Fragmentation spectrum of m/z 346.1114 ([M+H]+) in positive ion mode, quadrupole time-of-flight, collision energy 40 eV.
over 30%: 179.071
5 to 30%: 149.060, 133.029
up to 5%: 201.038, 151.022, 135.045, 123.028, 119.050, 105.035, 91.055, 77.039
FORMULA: C18H19NO4S
PRECURSOR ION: C18H20NO4S+
FRAGMENTS: 179.071 C10H11O3+, 149.060 C9H9O2+, 133.029 C8H5O2+
DIAGNOSTIC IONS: 105.035 = benzoyl, 91.055 = benzyl/tropylium
SMILES: COC(=O)c1cc(CNC(=O)c2sccc2C2CC2)ccc1OC
